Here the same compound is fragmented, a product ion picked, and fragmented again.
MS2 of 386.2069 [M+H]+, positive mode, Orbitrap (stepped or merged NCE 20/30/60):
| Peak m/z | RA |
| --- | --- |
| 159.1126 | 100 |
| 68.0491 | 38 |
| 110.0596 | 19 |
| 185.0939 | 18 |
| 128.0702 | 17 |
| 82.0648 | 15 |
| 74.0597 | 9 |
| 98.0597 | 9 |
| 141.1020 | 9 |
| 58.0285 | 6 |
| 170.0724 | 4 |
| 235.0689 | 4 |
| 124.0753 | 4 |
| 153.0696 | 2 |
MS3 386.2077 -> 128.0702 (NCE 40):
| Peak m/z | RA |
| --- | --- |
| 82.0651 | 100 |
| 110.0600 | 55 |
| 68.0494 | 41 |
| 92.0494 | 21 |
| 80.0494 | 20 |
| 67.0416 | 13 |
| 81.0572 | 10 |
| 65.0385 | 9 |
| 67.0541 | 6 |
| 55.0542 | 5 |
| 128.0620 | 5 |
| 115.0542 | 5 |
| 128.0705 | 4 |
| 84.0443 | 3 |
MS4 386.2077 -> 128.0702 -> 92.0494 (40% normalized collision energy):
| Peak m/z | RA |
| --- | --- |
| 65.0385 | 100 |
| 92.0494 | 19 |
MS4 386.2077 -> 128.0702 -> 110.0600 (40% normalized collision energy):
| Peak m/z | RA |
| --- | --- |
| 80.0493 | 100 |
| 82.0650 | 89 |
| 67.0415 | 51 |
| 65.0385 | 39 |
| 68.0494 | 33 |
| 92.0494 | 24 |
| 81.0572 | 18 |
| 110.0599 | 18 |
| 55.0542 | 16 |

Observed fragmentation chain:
C21H28N3O4+ -(C15H18N2O2)-> C6H10NO2+ -(H4O2)-> C6H6N+
C21H28N3O4+ -(C15H18N2O2)-> C6H10NO2+ -(H2O)-> C6H8NO+
Proposed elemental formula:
C21H27N3O4
Q: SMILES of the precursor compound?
CNC(=O)CC1CN(C(=O)NCCc2ccc(OC)c3ccccc23)CC1O
